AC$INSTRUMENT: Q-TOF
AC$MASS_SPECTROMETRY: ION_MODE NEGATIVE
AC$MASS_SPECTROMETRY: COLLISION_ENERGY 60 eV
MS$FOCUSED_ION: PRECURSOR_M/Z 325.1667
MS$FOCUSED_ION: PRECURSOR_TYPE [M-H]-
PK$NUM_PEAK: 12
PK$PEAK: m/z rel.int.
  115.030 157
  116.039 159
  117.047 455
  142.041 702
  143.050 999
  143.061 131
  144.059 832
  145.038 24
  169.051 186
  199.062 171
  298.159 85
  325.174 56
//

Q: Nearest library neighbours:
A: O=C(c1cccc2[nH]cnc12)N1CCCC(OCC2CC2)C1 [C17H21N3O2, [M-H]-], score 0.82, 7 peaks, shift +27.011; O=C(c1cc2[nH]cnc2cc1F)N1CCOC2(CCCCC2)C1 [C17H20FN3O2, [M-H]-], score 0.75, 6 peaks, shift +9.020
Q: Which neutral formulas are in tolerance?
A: C14H27FO7 (-0.3 ppm), C18H22N4O2 (-0.9 ppm), C12H24F2N4O4 (-7.9 ppm); 31 CHNOPSFCl formulas within 10 ppm
Q: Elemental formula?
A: C18H22N4O2
Q: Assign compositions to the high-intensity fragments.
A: 298.159 C17H20N3O2-, 144.059 C8H6N3-, 142.041 C8H4N3-
Q: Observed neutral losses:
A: CHN (hydrogen cyanide) to 298.159
Q: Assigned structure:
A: Nc1ncnc2cc(C(=O)N3CCOCC4(CCCC4)C3)ccc12
